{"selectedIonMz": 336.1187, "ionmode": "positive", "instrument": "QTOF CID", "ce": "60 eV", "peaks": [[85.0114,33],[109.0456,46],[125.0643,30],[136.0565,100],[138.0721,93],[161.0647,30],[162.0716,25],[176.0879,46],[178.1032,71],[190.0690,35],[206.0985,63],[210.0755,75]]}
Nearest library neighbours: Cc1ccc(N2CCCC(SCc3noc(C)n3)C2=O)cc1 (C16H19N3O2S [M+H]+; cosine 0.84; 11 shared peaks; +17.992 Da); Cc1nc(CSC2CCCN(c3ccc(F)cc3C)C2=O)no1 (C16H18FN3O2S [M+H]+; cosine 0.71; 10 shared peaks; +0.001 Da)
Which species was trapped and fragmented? [M+H]+
Based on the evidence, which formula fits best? C16H18FN3O2S
Major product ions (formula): 210.0755 C11H13FNS+, 206.0985 C12H13FNO+, 190.0690 C11H12NS+, 178.1032 C11H13FN+, 176.0879 C11H11FN+, 138.0721 C8H9FN+, 136.0565 C8H7FN+, 109.0456 C7H6F+
Compound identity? 1-(2-fluoro-5-methylphenyl)-3-{[(5-methyl-1,2,4-oxadiazol-3-yl)methyl]sulfanyl}piperidin-2-one
Report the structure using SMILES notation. Fc1ccc(C)cc1N1CCCC(SCc2noc(C)n2)C1=O
